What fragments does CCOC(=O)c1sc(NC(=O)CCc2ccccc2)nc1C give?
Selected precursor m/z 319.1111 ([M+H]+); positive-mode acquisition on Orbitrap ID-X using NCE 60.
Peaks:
73.0103/3 | 88.0211/2 | 91.0538/5 | 105.0695/24 | 115.0320/9 | 159.0218/100 | 187.0533/7
